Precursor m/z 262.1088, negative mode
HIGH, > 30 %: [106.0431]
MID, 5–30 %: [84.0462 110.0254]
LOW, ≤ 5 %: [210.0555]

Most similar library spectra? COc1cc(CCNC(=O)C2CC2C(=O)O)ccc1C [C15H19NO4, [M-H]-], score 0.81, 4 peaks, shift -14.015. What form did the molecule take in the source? [M-H]-. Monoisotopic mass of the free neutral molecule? 263.1158. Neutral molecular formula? C14H17NO4. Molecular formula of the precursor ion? C14H16NO4-. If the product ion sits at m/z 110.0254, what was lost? C9H12O2. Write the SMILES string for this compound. COc1ccc(CCNC(=O)C2CC2C(=O)O)cc1. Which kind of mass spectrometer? Bruker timsTOF Pro 2. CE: 40 eV. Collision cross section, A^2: 163.9.
